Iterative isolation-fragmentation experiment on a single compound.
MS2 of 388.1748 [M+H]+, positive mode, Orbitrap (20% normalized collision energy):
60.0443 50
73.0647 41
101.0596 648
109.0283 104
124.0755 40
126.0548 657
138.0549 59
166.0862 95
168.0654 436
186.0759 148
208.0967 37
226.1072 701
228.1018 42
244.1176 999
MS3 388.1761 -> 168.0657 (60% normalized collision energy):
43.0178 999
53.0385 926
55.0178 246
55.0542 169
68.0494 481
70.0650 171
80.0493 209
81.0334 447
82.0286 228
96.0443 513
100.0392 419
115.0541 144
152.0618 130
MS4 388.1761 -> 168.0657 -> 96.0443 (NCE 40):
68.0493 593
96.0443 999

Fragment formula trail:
C21H26NO6+ -(C13H16O3)-> C8H10NO3+ -(C3H4O2)-> C5H6NO+
- Suggest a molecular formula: C21H25NO6
- Suggested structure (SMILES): CC(=O)NC1C(Oc2cccc3ccccc23)OC2COC(C)(C)OC2C1O
